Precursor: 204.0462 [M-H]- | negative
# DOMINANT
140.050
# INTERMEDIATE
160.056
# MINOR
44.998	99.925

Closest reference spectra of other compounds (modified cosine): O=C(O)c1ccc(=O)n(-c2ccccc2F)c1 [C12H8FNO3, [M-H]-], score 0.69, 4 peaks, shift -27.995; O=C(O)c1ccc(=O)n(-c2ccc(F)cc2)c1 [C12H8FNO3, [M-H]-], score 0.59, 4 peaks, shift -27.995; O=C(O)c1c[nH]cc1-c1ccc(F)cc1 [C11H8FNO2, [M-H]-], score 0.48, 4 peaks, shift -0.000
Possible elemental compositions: C6H9ClFN5 (+2.1 ppm), C11H8FNO2 (-2.1 ppm), C14H7NO (+3.5 ppm)
Which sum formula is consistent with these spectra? C11H8FNO2
Fragment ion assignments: 160.056 C10H7FN-, 140.050 C10H6N-, 44.998 CHO2-
Please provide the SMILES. Cc1cc(C(=O)O)c2ccc(F)cc2n1
Instrument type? Orbitrap ID-X
Which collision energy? NCE 60
